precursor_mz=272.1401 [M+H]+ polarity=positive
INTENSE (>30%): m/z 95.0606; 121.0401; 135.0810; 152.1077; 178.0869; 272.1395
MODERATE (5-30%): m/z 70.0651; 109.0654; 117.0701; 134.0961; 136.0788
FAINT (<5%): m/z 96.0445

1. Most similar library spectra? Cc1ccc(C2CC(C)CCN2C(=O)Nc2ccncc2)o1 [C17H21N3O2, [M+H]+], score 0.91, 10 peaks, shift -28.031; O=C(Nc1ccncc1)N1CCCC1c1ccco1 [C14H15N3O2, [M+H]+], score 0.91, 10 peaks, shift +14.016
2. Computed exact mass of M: 271.1321
3. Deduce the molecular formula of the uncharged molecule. C15H17N3O2
4. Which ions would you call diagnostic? 70.0651 = pyrrolinium (proline/pyrrolidine immonium)
5. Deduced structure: Cc1ccc(C2CCCN2C(=O)Nc2ccncc2)o1
6. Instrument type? Bruker timsTOF Pro 2
7. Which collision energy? 20 eV
8. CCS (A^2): 164.0
